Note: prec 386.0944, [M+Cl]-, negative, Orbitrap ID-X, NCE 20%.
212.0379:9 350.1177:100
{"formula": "C16H21N3O4S", "rdbe": "8", "smiles": "CC(=O)Nc1cc(S(=O)(=O)N2CCN(C3CC3)C(=O)C2)ccc1C"}
